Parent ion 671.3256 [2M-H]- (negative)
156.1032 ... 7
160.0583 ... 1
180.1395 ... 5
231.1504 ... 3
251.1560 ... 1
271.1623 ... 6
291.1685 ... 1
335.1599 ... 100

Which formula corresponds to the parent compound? C15H23F3N2O3
Structure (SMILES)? O=C(O)CN(C(=O)C1CCN(CC(F)(F)F)C1)C1CCCCC1
Instrument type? Bruker timsTOF Pro 2
CE: 20/40/60 eV combined
Collision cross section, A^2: 259.6
